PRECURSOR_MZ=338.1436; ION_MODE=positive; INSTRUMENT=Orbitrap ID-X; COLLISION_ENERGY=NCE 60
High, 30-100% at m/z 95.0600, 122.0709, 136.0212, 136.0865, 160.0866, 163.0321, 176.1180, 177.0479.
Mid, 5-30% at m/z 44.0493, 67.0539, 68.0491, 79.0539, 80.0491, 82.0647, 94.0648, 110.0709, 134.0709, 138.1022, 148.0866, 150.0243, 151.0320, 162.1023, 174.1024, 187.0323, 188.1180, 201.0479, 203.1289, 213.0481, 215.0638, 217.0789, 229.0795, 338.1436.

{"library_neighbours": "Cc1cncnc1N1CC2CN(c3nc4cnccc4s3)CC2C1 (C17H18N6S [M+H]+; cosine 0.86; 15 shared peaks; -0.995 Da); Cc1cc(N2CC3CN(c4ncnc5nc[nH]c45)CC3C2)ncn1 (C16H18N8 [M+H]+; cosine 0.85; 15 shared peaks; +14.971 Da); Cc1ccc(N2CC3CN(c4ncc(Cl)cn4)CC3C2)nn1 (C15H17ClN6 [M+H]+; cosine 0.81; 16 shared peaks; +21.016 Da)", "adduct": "[M+H]+", "formula": "C18H19N5S", "fragments": "177.0479 C9H9N2S+, 163.0321 C8H7N2S+, 136.0212 C7H6NS+, 122.0709 C6H8N3+, 95.0600 C5H7N2+", "smiles": "n1c(N2CC3CN(c4ccc(C)nn4)CC3C2)sc2ccccc12"}
